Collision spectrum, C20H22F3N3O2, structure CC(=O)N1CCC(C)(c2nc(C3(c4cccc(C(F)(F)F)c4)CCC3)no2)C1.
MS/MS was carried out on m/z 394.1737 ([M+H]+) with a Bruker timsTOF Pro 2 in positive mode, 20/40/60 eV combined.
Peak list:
```text
    82.0660, 70 = C5H8N+
    84.0816, 281 = C5H10N+
    115.0548, 37
    126.0919, 32 = C7H12NO+
    128.0627, 89
    129.0704, 56 = C10H9+
    130.0780, 78
    151.0360, 86
    159.0487, 332
    164.0438, 188
    171.0423, 148 = C9H6F3+
    177.0518, 39
    179.0672, 668 = C11H9F2+
    199.0735, 275 = C11H10F3+
    284.1202, 47
    312.1513, 66
    346.1371, 68 = C18H18F2N3O2+
    352.1643, 29 = C18H21F3N3O+
    374.1689, 1000 = C20H22F2N3O2+
    394.1748, 613 = C20H23F3N3O2+
```
CCS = 182.7
